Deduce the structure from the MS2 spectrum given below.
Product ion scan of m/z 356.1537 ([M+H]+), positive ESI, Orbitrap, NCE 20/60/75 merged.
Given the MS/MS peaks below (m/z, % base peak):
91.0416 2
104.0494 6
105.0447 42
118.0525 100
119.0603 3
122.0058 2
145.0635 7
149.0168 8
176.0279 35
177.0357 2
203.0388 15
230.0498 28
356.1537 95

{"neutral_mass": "355.1467", "precursor_ion": "C18H22N5OS+", "fragments": "230.0498 C10H8N5S+, 203.0388 C9H7N4S+", "formula": "C18H21N5OS", "rdbe": "11", "groups": "aniline nitrogen, pyridine, morpholine, imidazole", "smiles": "c1cncc(-c2cn3nc(N4CCOC5(CCCCC5)C4)sc3n2)c1"}
